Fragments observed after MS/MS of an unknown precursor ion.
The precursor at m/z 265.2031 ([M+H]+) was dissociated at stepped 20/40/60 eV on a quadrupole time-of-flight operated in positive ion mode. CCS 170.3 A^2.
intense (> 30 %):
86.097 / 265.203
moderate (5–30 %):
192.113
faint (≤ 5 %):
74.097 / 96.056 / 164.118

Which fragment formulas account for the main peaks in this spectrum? 192.113 C10H14N3O+; 164.118 C9H14N3+; 86.097 C5H12N+
NEUTRAL_LOSSES: C4H11N (diethylamine) to 192.113
State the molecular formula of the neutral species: C14H24N4O
Groups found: amide; tertiary amine; pyrazole
Translate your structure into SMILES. CCN(CC)CC(=O)Nc1cc(C2CCCC2)[nH]n1
Which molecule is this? N-(5-cyclopentyl-1H-pyrazol-3-yl)-2-(diethylamino)acetamide
